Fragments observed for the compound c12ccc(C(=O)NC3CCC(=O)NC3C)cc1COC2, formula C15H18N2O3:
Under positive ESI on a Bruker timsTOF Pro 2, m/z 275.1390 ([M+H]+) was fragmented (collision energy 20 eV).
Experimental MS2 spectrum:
intense at m/z 147.045 [C9H7O2+] / 275.140 [C15H19N2O3+].
moderate at m/z 112.076 [C6H10NO+] / 119.049 [C8H7O+] / 258.113 [C15H16NO3+].
faint at m/z 85.066 [C5H9O+] / 111.093 [C6H11N2+] / 113.060 / 164.071 [C9H10NO2+] / 257.129 [C15H17N2O2+].
